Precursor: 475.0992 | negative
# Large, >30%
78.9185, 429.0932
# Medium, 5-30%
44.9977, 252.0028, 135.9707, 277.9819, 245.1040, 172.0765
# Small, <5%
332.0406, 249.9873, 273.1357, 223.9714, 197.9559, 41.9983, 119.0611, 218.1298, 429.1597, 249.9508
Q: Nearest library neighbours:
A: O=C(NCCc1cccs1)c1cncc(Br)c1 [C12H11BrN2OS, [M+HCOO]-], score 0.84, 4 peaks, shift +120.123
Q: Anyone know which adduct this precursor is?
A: [M+HCOO]-
Q: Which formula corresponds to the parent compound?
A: C20H23BrN4O2
Q: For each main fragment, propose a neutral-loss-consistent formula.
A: 429.0932 C20H22BrN4O2-; 252.0028 C11H11BrNO-; 78.9185 Br-
Q: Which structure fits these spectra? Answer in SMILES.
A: N1(C(=O)c2ccc(Br)cc2)CCCC1C(=O)NCc1cnc2n1CCCC2
Q: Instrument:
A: Orbitrap ID-X, MSn scans merged into one pseudo-MS2
Q: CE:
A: NCE 15/20/40/60 merged
